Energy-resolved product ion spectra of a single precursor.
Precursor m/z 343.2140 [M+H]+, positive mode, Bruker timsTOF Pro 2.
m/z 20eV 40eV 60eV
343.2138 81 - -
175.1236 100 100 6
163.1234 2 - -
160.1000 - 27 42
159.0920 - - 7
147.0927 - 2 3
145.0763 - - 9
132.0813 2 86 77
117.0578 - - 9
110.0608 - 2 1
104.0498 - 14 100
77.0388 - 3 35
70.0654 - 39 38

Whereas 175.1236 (C11H15N2+) is the most intense fragment under gentle conditions, 104.0498 (C7H6N+) prevails under harsh ones.
Assigned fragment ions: 175.1236 C11H15N2+, 160.1000 C10H12N2+, 132.0813 C9H10N+, 104.0498 C7H6N+, 77.0388 C6H5+, 70.0654 C4H8N+. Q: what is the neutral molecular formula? C19H26N4O2. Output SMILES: Cc1noc(C)c1CNC(=O)CCN1CCN(c2ccccc2)CC1. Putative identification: N-[(3,5-dimethyl-1,2-oxazol-4-yl)methyl]-3-(4-phenylpiperazin-1-yl)propanamide.
